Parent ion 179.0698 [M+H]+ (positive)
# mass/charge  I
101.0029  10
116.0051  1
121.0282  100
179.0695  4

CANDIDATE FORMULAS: C8H12F2S (-1.4 ppm), C5H11ClN4O (+2.2 ppm), C10H10O3 (-2.6 ppm)
FORMULA: C10H10O3
RDBE: 6
SMILES: O=C(O)c1ccccc1OC1CC1
NAME: 2-CYCLOPROPOXYBENZOIC ACID
INSTRUMENT: Orbitrap ID-X
COLLISION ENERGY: merged NCE 15/20
